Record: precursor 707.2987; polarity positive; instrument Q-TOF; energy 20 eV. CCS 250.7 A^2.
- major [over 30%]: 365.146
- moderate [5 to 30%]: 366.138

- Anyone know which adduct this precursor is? [2M+Na]+
- Formula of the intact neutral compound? C17H21F3N2O2
